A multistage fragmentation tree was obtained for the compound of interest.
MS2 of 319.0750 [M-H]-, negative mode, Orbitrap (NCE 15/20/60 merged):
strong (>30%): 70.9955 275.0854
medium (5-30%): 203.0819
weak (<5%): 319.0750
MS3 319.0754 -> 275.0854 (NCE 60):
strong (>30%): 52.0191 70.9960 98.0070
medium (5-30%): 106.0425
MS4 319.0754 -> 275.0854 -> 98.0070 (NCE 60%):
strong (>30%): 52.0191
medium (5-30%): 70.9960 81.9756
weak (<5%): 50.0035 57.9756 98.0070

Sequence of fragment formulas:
C15H15N2O4S- -(CO2)-> C14H15N2O2S- -(C10H11NO2)-> C4H4NS-
1. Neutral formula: C15H16N2O4S
2. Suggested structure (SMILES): COc1cc(C(=O)NCc2nc(C)c(C(=O)O)s2)ccc1C
